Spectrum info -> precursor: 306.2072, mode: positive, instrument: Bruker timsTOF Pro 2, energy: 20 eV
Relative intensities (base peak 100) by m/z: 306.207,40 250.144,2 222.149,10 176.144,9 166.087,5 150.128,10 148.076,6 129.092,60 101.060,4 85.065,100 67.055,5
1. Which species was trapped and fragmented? [M+H]+
2. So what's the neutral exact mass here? 305.1991
3. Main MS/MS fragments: 222.149 C13H20NO2+; 176.144 C12H18N+; 150.128 C10H16N+; 129.092 C7H13O2+; 85.065 C5H9O+
4. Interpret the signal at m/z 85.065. C5H9O+
5. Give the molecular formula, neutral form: C18H27NO3
6. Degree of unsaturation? 6
7. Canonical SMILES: CC(OCC1CCCO1)C(=O)Nc1ccc(C(C)(C)C)cc1
